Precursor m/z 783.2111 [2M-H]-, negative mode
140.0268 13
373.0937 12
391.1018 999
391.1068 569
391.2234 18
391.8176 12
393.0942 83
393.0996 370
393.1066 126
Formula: C20H19ClF2N2O2
Precursor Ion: C40H37Cl2F4N4O4-
Instrument: Bruker timsTOF Pro 2
Collision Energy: 40 eV
Ccs: 274.3
